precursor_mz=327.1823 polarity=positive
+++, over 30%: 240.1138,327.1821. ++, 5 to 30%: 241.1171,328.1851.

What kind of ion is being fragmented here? [M+H]+. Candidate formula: C18H22N4O2. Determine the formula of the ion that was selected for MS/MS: C18H23N4O2+. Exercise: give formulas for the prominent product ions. 240.1138 C14H14N3O+. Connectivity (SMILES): C1(c2nn(-c3ccccc3)c(NC(=O)N3CCOCC3)c2C)CC1. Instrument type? Bruker timsTOF Pro 2. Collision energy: 20 eV. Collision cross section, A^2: 181.6.
